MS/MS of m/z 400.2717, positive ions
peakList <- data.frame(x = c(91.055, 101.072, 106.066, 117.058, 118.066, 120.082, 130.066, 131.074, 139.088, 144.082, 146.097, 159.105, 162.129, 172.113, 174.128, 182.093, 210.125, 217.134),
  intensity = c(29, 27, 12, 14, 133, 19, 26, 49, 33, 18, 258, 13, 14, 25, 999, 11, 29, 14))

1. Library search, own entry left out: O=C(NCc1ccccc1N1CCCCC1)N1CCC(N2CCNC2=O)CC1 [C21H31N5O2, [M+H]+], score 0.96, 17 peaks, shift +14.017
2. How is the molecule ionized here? [M+H]+
3. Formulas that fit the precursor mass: C22H33N5O2 (+2.5 ppm), C16H35F2N5O4 (-3.2 ppm), C17H39FN3O4P (-4.5 ppm), C19H37N5O2S (-5.9 ppm), C16H38FN5O3S (-8.8 ppm); 32 CHNOPSFCl formulas within 10 ppm
4. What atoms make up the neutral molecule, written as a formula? C22H33N5O2
5. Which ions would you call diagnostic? 91.055 = benzyl/tropylium
6. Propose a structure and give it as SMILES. O=C(NCc1ccccc1N1CCCCC1)N1CCC(N2CCCNC2=O)CC1
7. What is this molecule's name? 4-(2-oxo-1,3-diazinan-1-yl)-N-{[2-(piperidin-1-yl)phenyl]methyl}piperidine-1-carboxamide
8. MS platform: Bruker timsTOF Pro 2
9. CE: 60 eV
10. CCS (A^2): 193.1
